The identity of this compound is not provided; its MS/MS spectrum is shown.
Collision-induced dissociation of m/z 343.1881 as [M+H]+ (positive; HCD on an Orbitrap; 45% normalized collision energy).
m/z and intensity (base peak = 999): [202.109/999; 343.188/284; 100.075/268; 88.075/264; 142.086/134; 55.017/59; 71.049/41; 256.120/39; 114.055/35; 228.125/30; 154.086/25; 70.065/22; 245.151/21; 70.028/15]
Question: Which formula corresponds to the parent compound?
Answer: C17H22N6O2
Question: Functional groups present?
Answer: amide, aniline nitrogen, morpholine, pyrazole, pyrimidine
Question: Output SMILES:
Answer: Cc1cc(C)n(-c2cc(N3CC(C(=O)N4CCOCC4)C3)ncn2)n1
